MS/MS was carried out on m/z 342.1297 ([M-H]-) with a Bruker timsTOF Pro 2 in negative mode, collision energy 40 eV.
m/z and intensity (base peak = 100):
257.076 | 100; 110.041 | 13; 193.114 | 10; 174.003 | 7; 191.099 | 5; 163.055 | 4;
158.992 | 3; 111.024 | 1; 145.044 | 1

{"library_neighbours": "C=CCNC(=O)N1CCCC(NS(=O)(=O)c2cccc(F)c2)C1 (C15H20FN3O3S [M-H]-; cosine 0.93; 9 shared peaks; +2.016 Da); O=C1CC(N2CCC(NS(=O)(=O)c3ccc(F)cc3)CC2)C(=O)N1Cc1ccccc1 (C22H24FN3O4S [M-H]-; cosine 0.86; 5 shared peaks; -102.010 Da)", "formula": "C15H22FN3O3S", "fragments": "257.076 C11H14FN2O2S-; 174.003 C6H5FNO2S-; 163.055 C5H11N2O2S-", "rdbe": "6", "smiles": "CC(C)NC(=O)N1CCCC(NS(=O)(=O)c2cccc(F)c2)C1"}
